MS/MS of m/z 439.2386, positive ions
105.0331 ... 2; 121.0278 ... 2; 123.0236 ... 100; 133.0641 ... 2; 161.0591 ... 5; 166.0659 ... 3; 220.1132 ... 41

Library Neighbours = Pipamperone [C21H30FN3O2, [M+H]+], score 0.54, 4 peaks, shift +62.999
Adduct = [M+H]+
Neutral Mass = 438.2319
Formula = C26H31FN2O3
Precursor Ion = C26H32FN2O3+
Fragments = 220.1132 C13H15FNO+, 166.0659 C9H9FNO+, 161.0591 C10H9O2+, 123.0236 C7H4FO+
Smiles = CC1CCN(C(=O)c2ccc(OCC3CCCN(C(=O)c4ccccc4F)C3)cc2)CC1
Name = 1-(2-FLUOROBENZOYL)-3-{[4-(4-METHYLPIPERIDINE-1-CARBONYL)PHENOXY]METHYL}PIPERIDINE
Instrument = Orbitrap ID-X
Collision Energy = NCE 60%
